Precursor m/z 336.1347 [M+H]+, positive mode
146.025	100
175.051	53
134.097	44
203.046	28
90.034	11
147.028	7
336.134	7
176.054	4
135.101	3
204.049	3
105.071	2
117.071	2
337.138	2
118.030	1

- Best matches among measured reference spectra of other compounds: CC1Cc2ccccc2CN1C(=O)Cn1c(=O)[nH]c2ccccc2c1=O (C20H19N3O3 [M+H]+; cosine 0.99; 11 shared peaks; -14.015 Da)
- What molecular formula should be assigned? C19H17N3O3
- Formula, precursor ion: C19H18N3O3+
- Major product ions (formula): 203.046 C10H7N2O3+; 175.051 C9H7N2O2+; 146.025 C8H4NO2+; 134.097 C9H12N+
- Ring/double-bond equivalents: 13
- functional_groups: amide, benzene ring, pyrimidine
- Annotation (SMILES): O=C(Cn1c(=O)[nH]c2ccccc2c1=O)N1CCc2ccccc2C1
- MS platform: Bruker timsTOF Pro 2
- CE: 20/40/60 eV combined
- CCS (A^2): 176.5
